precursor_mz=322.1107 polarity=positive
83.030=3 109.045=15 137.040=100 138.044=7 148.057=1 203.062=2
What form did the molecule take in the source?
[M+H]+
Mass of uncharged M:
321.1026
Which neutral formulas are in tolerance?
C9H19N7O2S2 (-2.3 ppm), C17H12FN5O (+2.6 ppm), C12H12F5N5 (+6.7 ppm), C8H15F4N5O4 (-8.1 ppm); 49 CHNOPSFCl formulas within 10 ppm
Formula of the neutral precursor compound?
C17H12FN5O
Note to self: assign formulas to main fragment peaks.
137.040 C8H6FO+, 109.045 C7H6F+
Proposed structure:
Cc1ccc(C(=O)Nc2cnn(-c3ncccc3C#N)c2)c(F)c1
Instrument:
Bruker timsTOF Pro 2
Energy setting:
40 eV
Collision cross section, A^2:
176.6
